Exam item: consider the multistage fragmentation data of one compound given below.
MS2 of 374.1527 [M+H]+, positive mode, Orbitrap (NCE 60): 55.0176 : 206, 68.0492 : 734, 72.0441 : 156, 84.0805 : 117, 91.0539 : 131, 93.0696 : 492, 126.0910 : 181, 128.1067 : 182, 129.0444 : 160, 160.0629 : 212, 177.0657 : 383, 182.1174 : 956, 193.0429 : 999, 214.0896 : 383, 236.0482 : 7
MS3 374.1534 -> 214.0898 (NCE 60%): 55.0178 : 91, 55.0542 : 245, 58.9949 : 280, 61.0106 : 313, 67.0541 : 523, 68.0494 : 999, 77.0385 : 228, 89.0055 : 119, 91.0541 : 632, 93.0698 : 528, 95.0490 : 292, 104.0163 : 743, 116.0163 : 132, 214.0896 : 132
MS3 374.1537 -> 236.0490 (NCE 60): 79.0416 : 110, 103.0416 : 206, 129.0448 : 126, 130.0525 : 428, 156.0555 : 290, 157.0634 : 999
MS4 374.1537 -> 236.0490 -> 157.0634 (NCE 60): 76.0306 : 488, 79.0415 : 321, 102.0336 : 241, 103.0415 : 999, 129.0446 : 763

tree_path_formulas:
C19H24N3O3S+ -(C9H8N2O)-> C10H16NO2S+
Elemental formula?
C19H23N3O3S
Report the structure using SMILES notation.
O=C(CCSCc1nc(=O)c2ccccc2[nH]1)N1C2CCC1CC(O)C2
